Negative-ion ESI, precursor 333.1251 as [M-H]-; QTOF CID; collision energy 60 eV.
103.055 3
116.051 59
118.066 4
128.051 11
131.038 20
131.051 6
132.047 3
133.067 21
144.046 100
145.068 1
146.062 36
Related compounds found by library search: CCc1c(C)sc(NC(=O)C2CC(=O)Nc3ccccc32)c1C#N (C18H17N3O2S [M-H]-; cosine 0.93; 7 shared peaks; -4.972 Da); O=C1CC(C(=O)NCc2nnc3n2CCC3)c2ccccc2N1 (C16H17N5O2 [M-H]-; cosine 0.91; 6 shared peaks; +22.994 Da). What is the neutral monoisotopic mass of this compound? 334.1317. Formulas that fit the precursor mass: C20H18N2O3 (+1.9 ppm), C19H23ClO3 (-3.6 ppm), C9H24ClFN6O2S (-9.1 ppm); 65 CHNOPSFCl formulas within 10 ppm. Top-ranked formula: C20H18N2O3. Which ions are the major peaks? 146.062 C9H8NO-, 144.046 C9H6NO-, 116.051 C8H6N-. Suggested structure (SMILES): Cc1c(CNC(=O)C2CC(=O)Nc3ccccc32)oc2ccccc12.
